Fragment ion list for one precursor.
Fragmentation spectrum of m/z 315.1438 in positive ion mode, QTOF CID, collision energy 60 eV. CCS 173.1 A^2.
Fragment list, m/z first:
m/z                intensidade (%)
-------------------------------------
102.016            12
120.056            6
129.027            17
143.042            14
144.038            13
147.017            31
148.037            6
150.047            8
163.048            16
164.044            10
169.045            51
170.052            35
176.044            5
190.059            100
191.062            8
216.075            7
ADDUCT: [M+H]+
NEUTRAL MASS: 314.1354
PRECURSOR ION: C14H18F3N4O+
FRAGMENTS: 216.075 C9H9F3N3+; 190.059 C7H7F3N3+; 176.044 C6H5F3N3+; 170.052 C7H6F2N3+; 164.044 C5H5F3N3+; 150.047 C7H5FN3+; 147.017 C5H2F3N2+
FORMULA: C14H17F3N4O
RDBE: 7
GROUPS: amide, piperazine, pyrimidine, trifluoromethyl
SMILES: C=CCCC(=O)N1CCN(c2nccc(C(F)(F)F)n2)CC1
